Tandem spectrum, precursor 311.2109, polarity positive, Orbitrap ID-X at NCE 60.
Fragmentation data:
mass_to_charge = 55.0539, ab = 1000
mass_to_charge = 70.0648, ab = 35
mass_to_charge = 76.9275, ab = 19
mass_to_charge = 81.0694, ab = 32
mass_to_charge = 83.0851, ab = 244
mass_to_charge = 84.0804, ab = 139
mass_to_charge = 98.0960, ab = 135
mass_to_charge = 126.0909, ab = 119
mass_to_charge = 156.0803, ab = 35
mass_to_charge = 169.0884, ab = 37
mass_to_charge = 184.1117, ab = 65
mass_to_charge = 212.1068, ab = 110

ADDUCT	[M+H]+
FORMULA	C20H26N2O
GROUPS	amide; benzene ring; piperidine
SMILES	CCn1cc(-c2ccc(C)cc2)cc1C(=O)N1CCCC(C)C1
NAME	1-[1-ETHYL-4-(4-METHYLPHENYL)-1H-PYRROLE-2-CARBONYL]-3-METHYLPIPERIDINE
